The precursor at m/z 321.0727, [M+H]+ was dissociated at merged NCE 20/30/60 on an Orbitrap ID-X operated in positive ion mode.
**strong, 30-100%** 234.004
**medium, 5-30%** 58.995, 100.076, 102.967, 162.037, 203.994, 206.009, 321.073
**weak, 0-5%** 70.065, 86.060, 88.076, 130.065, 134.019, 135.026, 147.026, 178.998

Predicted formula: C15H16N2O2S2. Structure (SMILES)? O=C(CSc1nc(-c2ccccc2)cs1)N1CCOCC1.
